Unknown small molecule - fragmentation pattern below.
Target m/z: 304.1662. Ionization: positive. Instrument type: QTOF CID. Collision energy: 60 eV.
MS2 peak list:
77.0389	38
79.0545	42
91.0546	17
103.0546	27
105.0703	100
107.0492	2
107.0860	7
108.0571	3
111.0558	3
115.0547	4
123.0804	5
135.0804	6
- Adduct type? [M+H]+
- Formula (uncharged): C16H21N3O3
- What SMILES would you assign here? Cc1noc(C(C)NC(=O)CCOc2ccc(C)c(C)c2)n1
